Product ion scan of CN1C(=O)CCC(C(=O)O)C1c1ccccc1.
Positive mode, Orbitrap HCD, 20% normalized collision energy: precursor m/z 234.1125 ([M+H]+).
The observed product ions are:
<peaks>
119.049 ... 2 C8H7O+
143.049 ... 16 C10H7O+
157.065 ... 7 C11H9O+
185.060 ... 100 C12H9O2+
190.122 ... 8 C12H16NO+
216.102 ... 25 C13H14NO2+
234.112 ... 51 C13H16NO3+
</peaks>
